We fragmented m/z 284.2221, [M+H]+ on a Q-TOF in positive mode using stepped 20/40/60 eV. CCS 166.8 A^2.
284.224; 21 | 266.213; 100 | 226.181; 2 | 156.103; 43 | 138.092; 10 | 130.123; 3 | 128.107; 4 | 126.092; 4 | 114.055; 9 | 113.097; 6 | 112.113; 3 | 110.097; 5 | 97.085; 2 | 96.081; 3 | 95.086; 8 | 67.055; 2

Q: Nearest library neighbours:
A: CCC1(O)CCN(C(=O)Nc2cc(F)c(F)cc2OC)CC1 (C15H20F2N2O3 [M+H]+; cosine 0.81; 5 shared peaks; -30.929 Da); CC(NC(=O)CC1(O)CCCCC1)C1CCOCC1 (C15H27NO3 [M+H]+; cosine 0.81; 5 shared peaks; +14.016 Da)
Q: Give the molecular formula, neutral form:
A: C16H29NO3
Q: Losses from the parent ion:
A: H2O (water) to 266.213
Q: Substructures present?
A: amide; alcohol; piperidine
Q: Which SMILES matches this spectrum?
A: CC1C(CO)CCCN1C(=O)C1CC(C)(C)OC1(C)C
